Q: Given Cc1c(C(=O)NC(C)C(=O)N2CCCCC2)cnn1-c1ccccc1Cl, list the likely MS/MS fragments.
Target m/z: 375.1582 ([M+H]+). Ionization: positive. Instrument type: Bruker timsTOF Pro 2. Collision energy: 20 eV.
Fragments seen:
219.0331 100
86.0969 98
290.0701 89
375.1593 75
262.0753 69
Collision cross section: 197.3
